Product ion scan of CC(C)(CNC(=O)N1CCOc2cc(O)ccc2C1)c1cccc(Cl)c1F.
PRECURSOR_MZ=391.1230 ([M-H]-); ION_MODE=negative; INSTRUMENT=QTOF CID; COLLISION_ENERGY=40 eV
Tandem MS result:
93.036[3] 109.028[6][C6H5O2-] 121.029[100][C7H5O2-] 164.073[13]
Collision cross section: 194.7
